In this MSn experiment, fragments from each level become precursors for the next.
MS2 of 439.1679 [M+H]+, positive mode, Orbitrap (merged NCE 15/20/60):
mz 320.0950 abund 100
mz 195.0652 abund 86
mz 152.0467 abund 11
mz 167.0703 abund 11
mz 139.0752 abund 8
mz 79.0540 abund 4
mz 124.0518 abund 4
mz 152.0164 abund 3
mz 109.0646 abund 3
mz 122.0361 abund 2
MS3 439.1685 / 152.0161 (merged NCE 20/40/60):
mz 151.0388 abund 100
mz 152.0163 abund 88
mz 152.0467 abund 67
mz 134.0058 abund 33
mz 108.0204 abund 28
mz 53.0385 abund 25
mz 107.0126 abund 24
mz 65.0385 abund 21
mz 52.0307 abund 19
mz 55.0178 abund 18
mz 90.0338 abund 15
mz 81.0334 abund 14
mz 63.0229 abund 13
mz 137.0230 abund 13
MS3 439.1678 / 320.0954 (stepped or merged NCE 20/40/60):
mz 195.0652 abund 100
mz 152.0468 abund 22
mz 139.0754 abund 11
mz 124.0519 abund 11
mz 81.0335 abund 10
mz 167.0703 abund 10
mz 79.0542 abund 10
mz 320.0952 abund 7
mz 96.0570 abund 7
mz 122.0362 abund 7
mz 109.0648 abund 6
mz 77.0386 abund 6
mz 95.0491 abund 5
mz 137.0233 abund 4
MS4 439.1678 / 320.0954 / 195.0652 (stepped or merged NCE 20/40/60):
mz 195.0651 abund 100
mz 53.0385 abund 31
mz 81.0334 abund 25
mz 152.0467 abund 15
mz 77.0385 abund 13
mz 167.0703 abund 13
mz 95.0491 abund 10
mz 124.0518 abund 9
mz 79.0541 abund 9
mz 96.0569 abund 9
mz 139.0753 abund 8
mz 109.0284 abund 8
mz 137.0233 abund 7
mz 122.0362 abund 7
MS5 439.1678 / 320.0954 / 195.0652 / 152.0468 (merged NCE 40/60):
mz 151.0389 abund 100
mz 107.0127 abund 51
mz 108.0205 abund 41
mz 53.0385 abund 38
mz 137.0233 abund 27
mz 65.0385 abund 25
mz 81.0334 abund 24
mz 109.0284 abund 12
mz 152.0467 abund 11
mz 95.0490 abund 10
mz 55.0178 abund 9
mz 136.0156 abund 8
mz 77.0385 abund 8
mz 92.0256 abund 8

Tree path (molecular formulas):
C24H27N2O4S+, minus C17H21NO3 gives C7H6NOS+
C24H27N2O4S+, minus C8H9N gives C16H18NO4S+, minus C6H7NS gives C10H11O4+, minus C2H3O gives C8H8O3+
FORMULA	C24H26N2O4S
SMILES	COc1cc(C(=O)NCC(c2cccs2)N2CCc3ccccc32)cc(OC)c1OC
